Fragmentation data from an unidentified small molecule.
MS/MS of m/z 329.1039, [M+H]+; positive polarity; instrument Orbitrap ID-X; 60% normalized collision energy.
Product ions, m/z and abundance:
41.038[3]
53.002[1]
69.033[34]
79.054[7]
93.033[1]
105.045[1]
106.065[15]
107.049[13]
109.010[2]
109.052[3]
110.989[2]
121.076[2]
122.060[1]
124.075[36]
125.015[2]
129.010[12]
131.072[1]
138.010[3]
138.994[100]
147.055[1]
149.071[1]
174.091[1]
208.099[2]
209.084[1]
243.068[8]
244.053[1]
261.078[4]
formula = C18H17ClN2O2
smiles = Cc1c(NC(=O)c2cccc(Cl)c2)cccc1NC(=O)C1CC1
